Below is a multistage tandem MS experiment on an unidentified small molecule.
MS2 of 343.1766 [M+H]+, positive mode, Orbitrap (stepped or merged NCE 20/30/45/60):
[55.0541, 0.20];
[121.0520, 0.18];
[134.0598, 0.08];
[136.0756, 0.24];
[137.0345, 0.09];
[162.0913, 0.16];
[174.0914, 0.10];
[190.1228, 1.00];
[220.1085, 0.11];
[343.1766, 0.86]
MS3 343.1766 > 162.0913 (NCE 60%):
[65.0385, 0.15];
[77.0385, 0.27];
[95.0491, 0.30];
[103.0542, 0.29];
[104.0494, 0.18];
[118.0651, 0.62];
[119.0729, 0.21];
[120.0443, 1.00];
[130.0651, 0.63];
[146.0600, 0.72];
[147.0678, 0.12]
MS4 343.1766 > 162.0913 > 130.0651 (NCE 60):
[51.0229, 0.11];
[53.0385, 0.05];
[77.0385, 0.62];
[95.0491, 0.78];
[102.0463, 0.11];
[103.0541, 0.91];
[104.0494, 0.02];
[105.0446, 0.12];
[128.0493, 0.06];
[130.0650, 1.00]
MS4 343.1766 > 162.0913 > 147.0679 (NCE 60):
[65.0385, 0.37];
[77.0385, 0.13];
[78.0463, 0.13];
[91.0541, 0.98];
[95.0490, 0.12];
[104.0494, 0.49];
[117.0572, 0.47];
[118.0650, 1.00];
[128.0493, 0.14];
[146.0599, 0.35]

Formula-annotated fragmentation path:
C18H23N4O3+ -(C8H11N3O2)-> C10H12NO+ -(CH4O)-> C9H8N+
C18H23N4O3+ -(C8H11N3O2)-> C10H12NO+ -(CH3)-> C9H9NO+
Question: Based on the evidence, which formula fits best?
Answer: C18H22N4O3
Question: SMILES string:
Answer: C1CC(NC(=O)c2ccc(=O)n(C)n2)CCN1c1ccccc1OC
